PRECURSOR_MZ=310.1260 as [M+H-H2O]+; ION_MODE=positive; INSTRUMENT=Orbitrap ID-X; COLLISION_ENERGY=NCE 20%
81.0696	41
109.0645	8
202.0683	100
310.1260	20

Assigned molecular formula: C19H21NO2S. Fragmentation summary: 202.0683 C12H12NS+, 109.0645 C7H9O+, 81.0696 C6H9+. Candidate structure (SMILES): O=C(NCC(O)c1ccc(-c2cccs2)cc1)C1CC=CCC1.
